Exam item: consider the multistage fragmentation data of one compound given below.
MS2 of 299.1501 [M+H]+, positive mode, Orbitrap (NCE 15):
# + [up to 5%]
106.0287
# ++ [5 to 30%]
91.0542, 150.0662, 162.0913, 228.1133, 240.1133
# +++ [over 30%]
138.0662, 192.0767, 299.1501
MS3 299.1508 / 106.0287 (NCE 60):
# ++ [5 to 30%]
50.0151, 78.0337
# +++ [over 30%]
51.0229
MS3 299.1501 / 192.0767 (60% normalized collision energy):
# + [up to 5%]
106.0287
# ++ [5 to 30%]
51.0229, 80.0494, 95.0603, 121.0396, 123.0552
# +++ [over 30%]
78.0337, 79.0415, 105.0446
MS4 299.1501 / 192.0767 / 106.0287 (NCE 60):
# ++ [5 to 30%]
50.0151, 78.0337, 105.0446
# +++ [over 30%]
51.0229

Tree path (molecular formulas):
C16H19N4O2+, minus C10H15N3O gives C6H4NO+
C16H19N4O2+, minus C7H9N gives C9H10N3O2+, minus C3H6N2O gives C6H4NO+
Best-fit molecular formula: C16H18N4O2. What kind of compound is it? Pyridinecarboxylic acids and derivatives. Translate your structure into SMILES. O=C(CCNNC(=O)c1ccncc1)NCc1ccccc1. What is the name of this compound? Nialamide.
